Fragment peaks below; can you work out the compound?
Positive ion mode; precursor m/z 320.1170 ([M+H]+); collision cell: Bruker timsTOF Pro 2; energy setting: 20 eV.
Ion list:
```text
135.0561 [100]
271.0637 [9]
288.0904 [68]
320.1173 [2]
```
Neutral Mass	319.1088
Precursor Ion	C16H19ClN3O2+
Fragments	288.0904 C15H15ClN3O+; 271.0637 C15H12ClN2O+; 135.0561 C7H7N2O+
Neutral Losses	CH4O (methanol) to 288.0904
Formula	C16H18ClN3O2
Rdbe	9
Groups	amide; methoxy; benzene ring; pyrazole; aryl chloride
Smiles	COC(CNC(=O)c1n[nH]c2c1CCC2)c1cccc(Cl)c1
